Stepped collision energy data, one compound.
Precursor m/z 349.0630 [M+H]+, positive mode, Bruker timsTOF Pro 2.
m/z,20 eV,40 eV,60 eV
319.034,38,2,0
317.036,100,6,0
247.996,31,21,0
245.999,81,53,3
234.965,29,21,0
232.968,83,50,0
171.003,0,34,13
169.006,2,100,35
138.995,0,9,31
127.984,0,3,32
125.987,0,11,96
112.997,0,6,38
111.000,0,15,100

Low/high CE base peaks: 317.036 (C12H14ClN2O4S+) / 111.000 (C6H4Cl+).
{"formula": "C13H17ClN2O5S", "smiles": "COC(=O)c1ccc(Cl)cc1S(=O)(=O)N(C)CC(=O)N(C)C", "name": "methyl 4-chloro-2-{[(dimethylcarbamoyl)methyl](methyl)sulfamoyl}benzoate"}
